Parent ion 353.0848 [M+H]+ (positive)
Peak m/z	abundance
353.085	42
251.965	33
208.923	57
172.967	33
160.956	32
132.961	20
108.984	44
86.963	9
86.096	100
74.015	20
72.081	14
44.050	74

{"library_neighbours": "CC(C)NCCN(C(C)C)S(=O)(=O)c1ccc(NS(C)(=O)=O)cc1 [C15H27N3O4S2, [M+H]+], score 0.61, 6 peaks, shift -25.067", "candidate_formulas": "C12H24Cl2FO4P (+0.6 ppm), C20H14ClFN2O (-1.0 ppm), C14H22Cl2N2O2S (-1.1 ppm); 67 CHNOPSFCl formulas within 5 ppm", "formula": "C14H22Cl2N2O2S", "fragments": "251.965 C8H8Cl2NO2S+, 208.923 C6H3Cl2O2S+, 108.984 C6H2Cl+, 86.096 C5H12N+, 74.015 C6H2+, 72.081 C4H10N+, 44.050 C2H6N+", "smiles": "CC(C)NCCN(C(C)C)S(=O)(=O)c1ccc(Cl)cc1Cl", "instrument": "Orbitrap ID-X, MSn scans merged into one pseudo-MS2", "collision_energy": "merged NCE 20/30/40/45/60"}
